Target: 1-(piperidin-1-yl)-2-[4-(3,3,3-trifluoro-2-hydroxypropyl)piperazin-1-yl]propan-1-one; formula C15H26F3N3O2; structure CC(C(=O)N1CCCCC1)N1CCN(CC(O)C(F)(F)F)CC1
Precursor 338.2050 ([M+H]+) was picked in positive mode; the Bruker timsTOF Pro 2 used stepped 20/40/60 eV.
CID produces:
225.122:100[C9H16F3N2O+] 338.206:45[C15H27F3N3O2+] 168.064:26[C6H9F3NO+] 84.082:12[C5H10N+] 113.022:5[C3H4F3O+] 97.077:5[C5H9N2+] 112.100:5[C6H12N2+] 196.083:4[C7H11F3N2O+] 140.032:3[C4H5F3NO+]
CCS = 179.4
